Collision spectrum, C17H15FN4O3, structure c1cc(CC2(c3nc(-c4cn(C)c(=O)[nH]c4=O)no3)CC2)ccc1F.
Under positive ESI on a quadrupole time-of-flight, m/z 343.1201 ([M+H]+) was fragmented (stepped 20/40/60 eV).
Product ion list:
{"peaks": [[109.0457,100,"C7H6F+"],[149.0770,70,"C10H10F+"],[177.0720,67],[343.1209,34,"C17H16FN4O3+"],[134.0535,12],[135.0610,10,"C9H8F+"],[129.0706,9],[121.0456,8,"C8H6F+"]]}
CCS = 176.0
